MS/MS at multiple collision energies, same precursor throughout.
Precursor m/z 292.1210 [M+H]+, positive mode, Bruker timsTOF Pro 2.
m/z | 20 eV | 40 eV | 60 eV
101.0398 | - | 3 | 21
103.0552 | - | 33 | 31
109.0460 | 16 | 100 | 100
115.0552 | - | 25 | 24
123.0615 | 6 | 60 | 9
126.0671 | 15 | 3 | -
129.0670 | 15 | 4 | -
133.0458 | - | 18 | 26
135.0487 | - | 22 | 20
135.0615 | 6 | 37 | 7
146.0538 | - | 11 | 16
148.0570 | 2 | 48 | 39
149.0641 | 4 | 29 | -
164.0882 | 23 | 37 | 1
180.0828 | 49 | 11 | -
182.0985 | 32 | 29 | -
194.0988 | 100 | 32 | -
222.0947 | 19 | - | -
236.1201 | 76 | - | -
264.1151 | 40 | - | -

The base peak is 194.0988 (C11H13FNO+) when the collision energy is low and 109.0460 (C7H6F+) when it is high.
Fragment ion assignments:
222.0947 C12H13FNO2+, 194.0988 C11H13FNO+, 182.0985 C10H13FNO+, 180.0828 C10H11FNO+, 164.0882 C10H11FN+, 149.0641 C9H8FN+, 148.0570 C9H7FN+, 146.0538 C10H7F+
Composition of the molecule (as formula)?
C13H14FN5O2
Report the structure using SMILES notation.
O=C(Cn1cnnn1)N1CCOC(c2ccc(F)cc2)C1
